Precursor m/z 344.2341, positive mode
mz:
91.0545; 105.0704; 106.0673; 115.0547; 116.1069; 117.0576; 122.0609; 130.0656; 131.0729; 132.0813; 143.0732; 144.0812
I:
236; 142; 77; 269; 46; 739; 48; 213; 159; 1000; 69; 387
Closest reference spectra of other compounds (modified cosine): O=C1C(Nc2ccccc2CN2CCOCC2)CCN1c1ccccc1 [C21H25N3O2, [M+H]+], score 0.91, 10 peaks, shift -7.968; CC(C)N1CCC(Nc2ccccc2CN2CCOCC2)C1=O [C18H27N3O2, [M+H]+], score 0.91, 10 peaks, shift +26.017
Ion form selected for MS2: [M+H]+
Formula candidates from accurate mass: C15H32F3N3S (-0.2 ppm), C13H29N9S (+0.5 ppm), C20H29N3O2 (+2.5 ppm); 20 CHNOPSFCl formulas within 10 ppm
Molecular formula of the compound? C20H29N3O2
Give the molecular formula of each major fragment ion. 144.0812 C10H10N+, 132.0813 C9H10N+, 131.0729 C9H9N+, 130.0656 C9H8N+, 117.0576 C8H7N+, 115.0547 C9H7+, 106.0673 C7H8N+, 91.0545 C7H7+
Elucidated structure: C=CCN1CCC(Nc2ccccc2CN2CCC(CO)CC2)C1=O
Identified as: 3-[(2-{[4-(hydroxymethyl)piperidin-1-yl]methyl}phenyl)amino]-1-(prop-2-en-1-yl)pyrrolidin-2-one
MS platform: Bruker timsTOF Pro 2
Energy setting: 60 eV
CCS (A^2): 182.3
